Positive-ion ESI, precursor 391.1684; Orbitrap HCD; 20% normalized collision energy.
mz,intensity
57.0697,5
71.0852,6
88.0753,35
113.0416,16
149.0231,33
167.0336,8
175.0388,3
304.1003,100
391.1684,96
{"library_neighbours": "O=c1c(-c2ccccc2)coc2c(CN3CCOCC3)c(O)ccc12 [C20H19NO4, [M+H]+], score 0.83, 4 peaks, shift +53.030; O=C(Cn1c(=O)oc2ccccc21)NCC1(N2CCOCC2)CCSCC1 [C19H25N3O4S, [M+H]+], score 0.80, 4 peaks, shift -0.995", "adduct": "[M+H]+", "neutral_mass": "390.1613", "formula": "C20H26N2O4S", "precursor_ion": "C20H27N2O4S+", "fragments": "304.1003 C16H18NO3S+, 175.0388 C10H7O3+, 113.0416 C6H9S+, 88.0753 C4H10NO+, 57.0697 C4H9+", "neutral_losses": "C4H9NO (morpholine) to 304.1003", "diagnostic_ions": "57.0697 = butyl cation", "smiles": "N1(C2(CNC(=O)c3cc4cccc(OC)c4o3)CCSCC2)CCOCC1"}
